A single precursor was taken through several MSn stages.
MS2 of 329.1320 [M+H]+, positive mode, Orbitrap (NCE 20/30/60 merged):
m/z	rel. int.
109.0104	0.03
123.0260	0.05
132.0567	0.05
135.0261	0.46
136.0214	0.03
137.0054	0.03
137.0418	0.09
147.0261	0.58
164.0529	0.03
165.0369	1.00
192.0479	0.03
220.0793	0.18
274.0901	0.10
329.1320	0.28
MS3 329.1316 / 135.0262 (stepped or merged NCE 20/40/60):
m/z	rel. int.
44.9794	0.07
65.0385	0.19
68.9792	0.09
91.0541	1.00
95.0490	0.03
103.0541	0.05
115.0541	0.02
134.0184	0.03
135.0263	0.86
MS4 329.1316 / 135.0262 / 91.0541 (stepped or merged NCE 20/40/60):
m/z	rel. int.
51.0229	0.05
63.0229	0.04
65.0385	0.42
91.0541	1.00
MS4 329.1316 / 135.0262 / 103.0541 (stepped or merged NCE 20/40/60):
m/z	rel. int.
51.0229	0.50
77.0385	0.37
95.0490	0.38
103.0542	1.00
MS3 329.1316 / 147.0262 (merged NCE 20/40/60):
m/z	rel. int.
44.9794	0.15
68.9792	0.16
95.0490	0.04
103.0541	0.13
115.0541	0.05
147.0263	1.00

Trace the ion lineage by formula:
C18H21N2O2S+, minus C10H14N2O2 gives C8H7S+, minus CS gives C7H7+
C18H21N2O2S+, minus C10H14N2O2 gives C8H7S+, minus S gives C8H7+
C18H21N2O2S+, minus C9H14N2O2 gives C9H7S+
FORMULA: C18H20N2O2S
NAME: 4-({1-[2-(ethylsulfanyl)benzoyl]azetidin-3-yl}oxy)-2-methylpyridine
SMILES: CCSc1ccccc1C(=O)N1CC(Oc2ccnc(C)c2)C1
